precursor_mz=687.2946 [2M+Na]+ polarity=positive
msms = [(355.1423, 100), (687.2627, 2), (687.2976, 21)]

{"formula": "C21H20N2O2", "fragments": "355.1423 C21H20N2NaO2+", "instrument": "Bruker timsTOF Pro 2", "collision_energy": "20 eV", "ccs": "252.5"}
